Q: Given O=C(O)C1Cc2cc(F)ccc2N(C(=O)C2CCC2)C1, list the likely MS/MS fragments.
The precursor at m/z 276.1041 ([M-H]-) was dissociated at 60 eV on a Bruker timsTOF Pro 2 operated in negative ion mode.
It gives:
#m/z,relative abundance
204.082,3
202.067,2
188.052,19
186.073,24
184.058,32
176.052,10
174.072,2
171.049,4
164.050,4
162.035,2
160.057,40
150.071,6
148.057,61
147.048,6
134.041,100
133.045,4
128.050,2
114.035,5
CCS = 166.4
